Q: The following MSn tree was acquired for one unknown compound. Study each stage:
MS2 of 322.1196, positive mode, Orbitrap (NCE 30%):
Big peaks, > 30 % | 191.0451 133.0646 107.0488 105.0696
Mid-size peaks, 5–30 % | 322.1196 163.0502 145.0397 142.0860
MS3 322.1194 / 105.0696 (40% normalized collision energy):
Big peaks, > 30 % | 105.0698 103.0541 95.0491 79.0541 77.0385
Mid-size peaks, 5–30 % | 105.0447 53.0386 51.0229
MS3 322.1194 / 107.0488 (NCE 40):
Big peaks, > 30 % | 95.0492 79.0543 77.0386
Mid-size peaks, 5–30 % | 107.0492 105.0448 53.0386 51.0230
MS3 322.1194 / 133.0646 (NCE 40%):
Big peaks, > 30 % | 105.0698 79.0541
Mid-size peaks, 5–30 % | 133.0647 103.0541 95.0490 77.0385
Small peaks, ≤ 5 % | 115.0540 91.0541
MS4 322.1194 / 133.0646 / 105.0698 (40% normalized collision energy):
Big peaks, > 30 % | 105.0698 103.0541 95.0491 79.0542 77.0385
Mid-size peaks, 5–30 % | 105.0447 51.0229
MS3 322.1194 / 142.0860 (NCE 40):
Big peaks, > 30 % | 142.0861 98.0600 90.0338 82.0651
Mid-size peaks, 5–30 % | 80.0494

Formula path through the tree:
C18H16N3O3+, minus C10H7N3O3 gives C8H9+
C18H16N3O3+, minus C11H9N3O2 gives C7H7O+
C18H16N3O3+, minus C9H7N3O2 gives C9H9O+, minus CO gives C8H9+
Which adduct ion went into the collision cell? [M+H]+
Which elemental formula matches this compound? C18H15N3O3
Candidate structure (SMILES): c12ccccc1CC(NC(=O)c1n[nH]c(=O)c3ccccc13)CO2
So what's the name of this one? N-(3,4-dihydro-2H-1-benzopyran-3-yl)-4-oxo-3,4-dihydrophthalazine-1-carboxamide
